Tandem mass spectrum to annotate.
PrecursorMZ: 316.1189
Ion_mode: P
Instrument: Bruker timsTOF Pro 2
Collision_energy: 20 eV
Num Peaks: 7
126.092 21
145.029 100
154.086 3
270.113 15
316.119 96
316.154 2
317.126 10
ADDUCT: [M+H]+
FORMULA: C17H17NO5
SMILES: O=C(c1coc2ccccc12)N1CC2COCCC2(C(=O)O)C1
